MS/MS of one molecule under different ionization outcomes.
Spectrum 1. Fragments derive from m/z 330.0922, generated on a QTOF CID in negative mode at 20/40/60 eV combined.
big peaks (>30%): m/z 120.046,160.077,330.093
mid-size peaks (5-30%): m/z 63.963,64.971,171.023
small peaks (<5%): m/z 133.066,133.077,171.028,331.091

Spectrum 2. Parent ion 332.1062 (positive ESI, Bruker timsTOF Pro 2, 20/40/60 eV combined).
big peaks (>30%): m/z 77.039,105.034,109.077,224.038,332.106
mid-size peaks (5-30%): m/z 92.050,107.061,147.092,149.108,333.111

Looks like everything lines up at 331.0995 from 330.0922 as [M-H]-; 331.0989 from 332.1062 as [M+H]+ neutral.
1. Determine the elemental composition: C16H17N3O3S
2. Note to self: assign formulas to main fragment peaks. from the [M-H]- precursor, 171.023 C6H7N2O2S-, 160.077 C10H10NO-, 120.046 C7H6NO-, 64.971 HO2S-, 63.963 O2S-
3. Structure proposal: O=C(c1ccccc1)N1CC(S(=O)(=O)NCc2ccccn2)C1
